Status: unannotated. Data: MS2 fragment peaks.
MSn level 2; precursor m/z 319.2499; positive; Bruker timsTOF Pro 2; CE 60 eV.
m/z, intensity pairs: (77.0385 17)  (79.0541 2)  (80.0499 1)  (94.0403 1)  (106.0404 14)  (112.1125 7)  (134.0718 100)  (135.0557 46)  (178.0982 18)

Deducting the [M+H]+ adduct from the precursor gives 319.2499 - 1.0073 = 318.2426 Da.
8 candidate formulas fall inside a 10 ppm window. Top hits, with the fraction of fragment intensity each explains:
C15H31FN4O2 -1.5 ppm, 4%
C18H30N4O +2.1 ppm, 100%
C16H35N2O2P -3.1 ppm, 68%
C17H35ClN2O -3.7 ppm, 68%
C11H27FN10 +6.9 ppm, 36%
Going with C18H30N4O here - most fragments fit it, +2.1 ppm off, RDBE 6.
Going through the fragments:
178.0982 C9H12N3O+, loss of C9H19N
135.0557 C7H7N2O+, loss of C11H24N2
134.0718 C7H8N3+, loss of C11H23NO
112.1125 C7H14N+, loss of C11H17N3O
The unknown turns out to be 1-tert-butyl-3-cyclopropyl-N-[2-(piperidin-1-yl)ethyl]-1H-pyrazole-5-carboxamide; its formula is C18H30N4O and its SMILES is CC(C)(C)n1nc(C2CC2)cc1C(=O)NCCN1CCCCC1.
